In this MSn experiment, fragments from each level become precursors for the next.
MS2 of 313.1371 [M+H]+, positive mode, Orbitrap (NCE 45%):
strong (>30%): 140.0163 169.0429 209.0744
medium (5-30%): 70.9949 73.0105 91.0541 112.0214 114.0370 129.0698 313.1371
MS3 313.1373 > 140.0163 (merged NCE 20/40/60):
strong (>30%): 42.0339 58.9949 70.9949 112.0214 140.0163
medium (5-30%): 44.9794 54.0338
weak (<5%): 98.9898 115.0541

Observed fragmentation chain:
C18H21N2OS+ -(C12H15N)-> C6H6NOS+
- Assigned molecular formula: C18H20N2OS
- Structure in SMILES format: Cc1nc(C)c(C(=O)N2CC3(CC(c4ccccc4)C3)C2)s1
